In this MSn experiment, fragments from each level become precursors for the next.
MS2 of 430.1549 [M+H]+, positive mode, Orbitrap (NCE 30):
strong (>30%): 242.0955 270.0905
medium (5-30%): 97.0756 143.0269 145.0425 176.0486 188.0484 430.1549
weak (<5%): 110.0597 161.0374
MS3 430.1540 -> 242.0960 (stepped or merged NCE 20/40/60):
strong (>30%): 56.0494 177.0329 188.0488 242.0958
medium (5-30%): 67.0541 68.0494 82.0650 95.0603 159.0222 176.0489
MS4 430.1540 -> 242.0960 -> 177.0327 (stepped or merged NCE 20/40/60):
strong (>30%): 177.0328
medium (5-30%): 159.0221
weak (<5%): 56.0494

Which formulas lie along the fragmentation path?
C20H24N5O4S+ -(C10H8N2O2)-> C10H16N3O2S+
- Based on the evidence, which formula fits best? C20H23N5O4S
- Predicted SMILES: CCn1cnc(S(=O)(=O)N2CCC(C(=O)Nc3cccc(-c4ccno4)c3)CC2)c1
- Putative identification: 1-[(1-ETHYL-1H-IMIDAZOL-4-YL)SULFONYL]-N-[3-(1,2-OXAZOL-5-YL)PHENYL]PIPERIDINE-4-CARBOXAMIDE
